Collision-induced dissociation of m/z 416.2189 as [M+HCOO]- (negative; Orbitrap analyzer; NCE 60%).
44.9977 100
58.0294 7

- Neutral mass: 371.2209
- Candidate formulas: C21H29N3O3 (-0.5 ppm), C12H31FN7O3P (-0.8 ppm), C14H35ClN5O2P (-2.7 ppm); 21 CHNOPSFCl formulas within 5 ppm
- What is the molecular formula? C21H29N3O3
- Interpreted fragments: 58.0294 C2H4NO-
- Putative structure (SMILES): O=C(C)NCC12CC(C(=O)NCCc3ccccc3)(C1)C1(CCNCC1)O2
